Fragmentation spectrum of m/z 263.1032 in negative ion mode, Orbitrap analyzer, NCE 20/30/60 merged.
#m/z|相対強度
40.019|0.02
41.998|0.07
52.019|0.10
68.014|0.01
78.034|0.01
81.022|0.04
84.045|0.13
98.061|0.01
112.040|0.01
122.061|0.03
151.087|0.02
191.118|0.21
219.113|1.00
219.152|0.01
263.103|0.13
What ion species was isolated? [M-H]-
Which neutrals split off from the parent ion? CO2 (carbon dioxide) to 219.113
Determine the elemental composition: C13H16N2O4
Identify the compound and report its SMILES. O=C(O)c1ncoc1C1CCCN(C(=O)C2CC2)C1
